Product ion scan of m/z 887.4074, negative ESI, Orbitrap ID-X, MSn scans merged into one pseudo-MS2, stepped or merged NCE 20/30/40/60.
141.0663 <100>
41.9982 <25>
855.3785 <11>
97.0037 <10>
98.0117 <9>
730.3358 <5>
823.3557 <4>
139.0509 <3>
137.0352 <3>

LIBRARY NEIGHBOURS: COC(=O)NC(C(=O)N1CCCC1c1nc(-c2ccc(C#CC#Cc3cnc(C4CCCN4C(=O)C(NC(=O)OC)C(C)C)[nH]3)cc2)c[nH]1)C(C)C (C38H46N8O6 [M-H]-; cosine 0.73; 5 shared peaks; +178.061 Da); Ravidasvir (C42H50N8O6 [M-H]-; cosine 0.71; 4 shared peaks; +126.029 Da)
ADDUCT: [M-H]-
FORMULA: C49H54F2N8O6
NEUTRAL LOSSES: CH4O (methanol) to 855.3785
GROUPS: amide; methoxy; carbamate; benzene ring; piperidine; pyrrolidine; imidazole
SMILES: COC(=O)NC(C(=O)N1CC2(CC2)CC1c1ncc(-c2ccc3c(c2)C(F)(F)c2cc(-c4ccc5nc(C6C7CCC(C7)N6C(=O)C(NC(=O)OC)C(C)C)[nH]c5c4)ccc2-3)[nH]1)C(C)C
NAME: Ledipasvir
